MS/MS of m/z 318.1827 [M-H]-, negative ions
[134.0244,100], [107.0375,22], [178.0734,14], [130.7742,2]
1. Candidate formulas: C17H25N3O3 (+1.2 ppm), C16H30ClNO3 (-4.5 ppm), C15H22FN7 (-6.6 ppm), C17H28ClF2N (+6.7 ppm); 16 CHNOPSFCl formulas within 10 ppm
2. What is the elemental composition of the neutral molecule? C17H25N3O3
3. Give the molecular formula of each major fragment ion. 178.0734 C9H10N2O2-, 134.0244 C7H4NO2-, 107.0375 C6H5NO-
4. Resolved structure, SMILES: CC(NC(N)=O)C(=O)Nc1ccc(OCC2CCCCC2)cc1
5. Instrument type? Bruker timsTOF Pro 2
6. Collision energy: 40 eV
7. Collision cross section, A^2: 203.4
